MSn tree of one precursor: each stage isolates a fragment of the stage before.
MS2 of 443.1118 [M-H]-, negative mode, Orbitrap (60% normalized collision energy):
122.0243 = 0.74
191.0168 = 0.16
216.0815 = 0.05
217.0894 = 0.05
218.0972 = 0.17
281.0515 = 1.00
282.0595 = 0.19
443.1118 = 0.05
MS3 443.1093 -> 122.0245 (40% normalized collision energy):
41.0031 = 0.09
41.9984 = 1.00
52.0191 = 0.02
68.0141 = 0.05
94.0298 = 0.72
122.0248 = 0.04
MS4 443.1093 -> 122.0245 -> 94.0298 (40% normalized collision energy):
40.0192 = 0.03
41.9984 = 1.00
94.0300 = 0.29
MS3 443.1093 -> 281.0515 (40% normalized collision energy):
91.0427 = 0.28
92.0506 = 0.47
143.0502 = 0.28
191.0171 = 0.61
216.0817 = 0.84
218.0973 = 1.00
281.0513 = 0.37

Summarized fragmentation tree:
C22H23N2O4S2- -(C6H12NO2S)-> C16H11NO2S-
Provide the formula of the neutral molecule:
C22H24N2O4S2
Any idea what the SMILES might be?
O=S(=O)(Nc1ccc(S(=O)(=O)NC2CCCCC2)cc1)c1ccc2ccccc2c1
